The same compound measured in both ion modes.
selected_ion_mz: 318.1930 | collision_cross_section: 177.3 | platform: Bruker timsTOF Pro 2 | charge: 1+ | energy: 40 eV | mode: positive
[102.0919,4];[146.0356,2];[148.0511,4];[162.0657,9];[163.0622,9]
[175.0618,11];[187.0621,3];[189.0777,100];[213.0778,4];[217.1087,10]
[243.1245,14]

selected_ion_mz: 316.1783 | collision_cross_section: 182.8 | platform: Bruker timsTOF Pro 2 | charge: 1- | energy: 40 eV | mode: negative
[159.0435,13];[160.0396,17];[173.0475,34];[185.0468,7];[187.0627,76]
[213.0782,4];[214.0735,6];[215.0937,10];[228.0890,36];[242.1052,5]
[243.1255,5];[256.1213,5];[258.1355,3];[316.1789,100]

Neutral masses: 317.1857 from 318.1930 as [M+H]+; 317.1856 from 316.1783 as [M-H]-.
Which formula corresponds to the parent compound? C16H23N5O2
Which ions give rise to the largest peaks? from the [M+H]+ precursor, 243.1245 C13H15N4O+, 217.1087 C11H13N4O+, 189.0777 C9H9N4O+, 175.0618 C8H7N4O+, 163.0622 C7H7N4O+
Assigned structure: c1nc2c(N3CCN(CCOC)C(CC)C3)nccc2c(=O)[nH]1
